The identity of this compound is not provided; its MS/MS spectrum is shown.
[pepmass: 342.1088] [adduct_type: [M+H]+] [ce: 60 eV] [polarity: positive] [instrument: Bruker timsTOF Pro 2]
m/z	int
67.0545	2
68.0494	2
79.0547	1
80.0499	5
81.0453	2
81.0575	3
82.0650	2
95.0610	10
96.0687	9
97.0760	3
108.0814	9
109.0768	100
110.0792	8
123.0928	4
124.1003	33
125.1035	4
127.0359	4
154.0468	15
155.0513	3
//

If [M+H]+ is correct, the neutral compound is 342.1088 - 1.0073 = 341.1015 Da.
Of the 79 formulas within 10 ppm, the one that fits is C15H17F2N3O2S (+1.7 ppm, RDBE 8).
How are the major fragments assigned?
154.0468 C8H6F2N+, loss of C7H12N2O2S
127.0359 C7H5F2+, loss of C8H13N3O2S
124.1003 C7H12N2+, loss of C8H6F2NO2S
96.0687 C5H8N2+, loss of C10H10F2NO2S
80.0499 C5H6N+, loss of C10H12F2N2O2S
Pretty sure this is CCn1nc(C)c(S(=O)(=O)N2CCc3c(F)cc(F)cc32)c1C - formula checks out as C15H17F2N3O2S.
